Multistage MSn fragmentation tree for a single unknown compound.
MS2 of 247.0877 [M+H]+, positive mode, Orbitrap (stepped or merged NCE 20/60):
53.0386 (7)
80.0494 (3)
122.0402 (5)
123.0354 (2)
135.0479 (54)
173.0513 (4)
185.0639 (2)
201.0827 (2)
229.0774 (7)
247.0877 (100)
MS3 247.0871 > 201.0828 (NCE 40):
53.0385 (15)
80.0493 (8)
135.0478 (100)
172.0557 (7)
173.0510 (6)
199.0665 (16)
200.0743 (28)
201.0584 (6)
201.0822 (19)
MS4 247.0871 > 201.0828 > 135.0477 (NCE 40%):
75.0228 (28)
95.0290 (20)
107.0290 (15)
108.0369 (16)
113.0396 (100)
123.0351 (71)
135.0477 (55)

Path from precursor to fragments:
C13H12FN2O2+ -(CH2O2)-> C12H10FN2+
FORMULA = C13H11FN2O2
SMILES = O=C(O)c1nn(-c2ccccc2F)c2c1CCC2
NAME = 1-(2-fluorophenyl)-1H,4H,5H,6H-cyclopenta[c]pyrazole-3-carboxylic acid
